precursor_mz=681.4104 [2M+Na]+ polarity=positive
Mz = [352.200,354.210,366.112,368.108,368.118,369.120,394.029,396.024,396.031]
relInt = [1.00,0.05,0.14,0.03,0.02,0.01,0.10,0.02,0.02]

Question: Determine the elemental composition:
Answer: C19H27N3O2
Question: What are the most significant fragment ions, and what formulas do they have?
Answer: 352.200 C19H27N3NaO2+
Question: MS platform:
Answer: Bruker timsTOF Pro 2
Question: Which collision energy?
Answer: 40 eV
Question: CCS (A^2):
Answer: 258.7
